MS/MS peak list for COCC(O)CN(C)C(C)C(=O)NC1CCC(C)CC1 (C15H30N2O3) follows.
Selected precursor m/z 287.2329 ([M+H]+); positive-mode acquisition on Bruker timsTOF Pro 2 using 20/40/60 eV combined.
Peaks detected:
Abundant (above 30% of base peak): 146.118 [C7H16NO2+],287.233 [C15H31N2O3+] | Less abundant (5-30%): 72.081 [C4H10N+],102.092 [C5H12NO+] | Low abundance (below 5%): 70.065 [C4H8N+]
